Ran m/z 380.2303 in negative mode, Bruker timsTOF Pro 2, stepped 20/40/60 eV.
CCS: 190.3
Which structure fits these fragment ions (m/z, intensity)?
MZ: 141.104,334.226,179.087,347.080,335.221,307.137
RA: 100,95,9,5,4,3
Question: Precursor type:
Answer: [M+HCOO]-
Question: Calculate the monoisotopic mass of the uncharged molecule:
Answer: 335.2321
Question: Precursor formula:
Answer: C18H30N5O4-
Question: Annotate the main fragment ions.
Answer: 334.226 C17H28N5O2-, 141.104 C7H13N2O-
Question: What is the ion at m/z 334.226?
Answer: C17H28N5O2-
Question: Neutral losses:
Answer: CH2O2 (formic acid from the adduct) to 334.226
Question: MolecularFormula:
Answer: C17H29N5O2
Question: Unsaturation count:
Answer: 6
Question: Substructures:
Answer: amide, urea, piperidine, pyrazole
Question: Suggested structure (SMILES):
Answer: Cc1nn(C)c(C)c1CC(C)NC(=O)N1CCCC(CC(N)=O)C1
Question: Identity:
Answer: 3-(carbamoylmethyl)-N-[1-(1,3,5-trimethyl-1H-pyrazol-4-yl)propan-2-yl]piperidine-1-carboxamide
